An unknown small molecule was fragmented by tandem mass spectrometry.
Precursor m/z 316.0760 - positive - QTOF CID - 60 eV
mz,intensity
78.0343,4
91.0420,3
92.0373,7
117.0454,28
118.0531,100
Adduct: [M+H]+
Neutral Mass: 315.0678
Formula: C15H13N3O3S
Rdbe: 11
Groups: ester, amide, methoxy, pyridine, thiophene, imidazole
Smiles: c1(C(=O)Nc2cc(C)c(C(=O)OC)s2)ccc2nccn2c1
